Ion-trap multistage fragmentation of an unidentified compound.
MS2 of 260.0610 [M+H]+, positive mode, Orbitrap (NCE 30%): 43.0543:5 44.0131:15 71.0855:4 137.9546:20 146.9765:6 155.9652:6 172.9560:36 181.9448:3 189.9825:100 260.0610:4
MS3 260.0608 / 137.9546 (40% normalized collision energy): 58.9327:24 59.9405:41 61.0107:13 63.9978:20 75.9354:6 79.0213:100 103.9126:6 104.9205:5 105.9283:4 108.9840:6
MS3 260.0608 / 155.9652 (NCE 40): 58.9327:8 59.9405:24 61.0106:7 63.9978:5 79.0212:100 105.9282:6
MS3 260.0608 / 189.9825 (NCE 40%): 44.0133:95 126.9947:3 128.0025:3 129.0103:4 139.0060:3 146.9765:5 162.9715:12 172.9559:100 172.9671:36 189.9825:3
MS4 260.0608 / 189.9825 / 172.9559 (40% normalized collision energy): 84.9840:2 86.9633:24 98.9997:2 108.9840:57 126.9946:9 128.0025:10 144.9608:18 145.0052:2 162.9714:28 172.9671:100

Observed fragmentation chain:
C12H16Cl2NO+, minus C5H10 gives C7H6Cl2NO+, minus H3N gives C7H3Cl2O+
formula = C12H15Cl2NO
smiles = CCCC(C)NC(=O)c1ccc(Cl)c(Cl)c1
